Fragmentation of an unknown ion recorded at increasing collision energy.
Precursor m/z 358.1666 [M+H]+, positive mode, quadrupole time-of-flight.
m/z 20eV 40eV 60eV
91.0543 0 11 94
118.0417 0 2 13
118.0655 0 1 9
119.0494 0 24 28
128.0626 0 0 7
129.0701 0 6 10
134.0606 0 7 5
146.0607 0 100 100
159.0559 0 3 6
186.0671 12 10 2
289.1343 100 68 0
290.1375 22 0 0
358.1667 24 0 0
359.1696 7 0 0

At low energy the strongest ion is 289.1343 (C19H17N2O+), but at high energy 146.0607 (C9H8NO+) outgrows it.
Which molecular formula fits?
C21H19N5O
2D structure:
N#CC1CN(C(=O)c2ccccc2Cn2cncn2)CC1c1ccccc1
